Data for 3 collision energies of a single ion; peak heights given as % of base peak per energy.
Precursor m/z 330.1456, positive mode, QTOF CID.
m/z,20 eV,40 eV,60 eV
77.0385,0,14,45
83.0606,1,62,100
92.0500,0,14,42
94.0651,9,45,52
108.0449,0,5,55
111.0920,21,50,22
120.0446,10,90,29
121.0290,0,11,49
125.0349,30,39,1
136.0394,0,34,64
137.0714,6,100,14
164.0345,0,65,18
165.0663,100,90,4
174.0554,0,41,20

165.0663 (C8H9N2O2+) dominates at low energy and 83.0606 (C4H7N2+) at high energy.
1. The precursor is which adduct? [M+H]+
2. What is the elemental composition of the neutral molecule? C17H19N3O4
3. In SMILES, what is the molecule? o1nc(C2CCCC2)nc1CCC(=O)Nc1ccc(C(=O)O)cc1
4. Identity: 4-[3-(3-cyclopentyl-1,2,4-oxadiazol-5-yl)propanamido]benzoic acid
